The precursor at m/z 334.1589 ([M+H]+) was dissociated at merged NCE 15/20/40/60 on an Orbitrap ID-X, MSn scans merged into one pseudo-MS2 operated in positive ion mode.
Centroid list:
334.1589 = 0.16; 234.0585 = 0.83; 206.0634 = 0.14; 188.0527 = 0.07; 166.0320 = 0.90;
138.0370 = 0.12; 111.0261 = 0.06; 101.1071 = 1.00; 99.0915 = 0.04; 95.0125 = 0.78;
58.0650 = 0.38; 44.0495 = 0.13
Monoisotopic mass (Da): 333.1511. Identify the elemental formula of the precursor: C17H24N3O2S+. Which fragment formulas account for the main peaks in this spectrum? 234.0585 C12H12NO2S+; 206.0634 C11H12NOS+; 166.0320 C8H8NOS+; 138.0370 C7H8NS+; 101.1071 C5H13N2+; 95.0125 C5H3O2+; 58.0650 C3H8N+; 44.0495 C2H6N+. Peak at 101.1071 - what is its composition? C5H13N2+. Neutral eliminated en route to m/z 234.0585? C5H12N2. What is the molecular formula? C17H23N3O2S. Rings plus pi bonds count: 8. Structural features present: amide; tertiary amine; piperazine; furan; thiophene. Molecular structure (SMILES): C1CN(Cc2c(NC(=O)c3ccco3)sc(C)c2C)CCN1C.
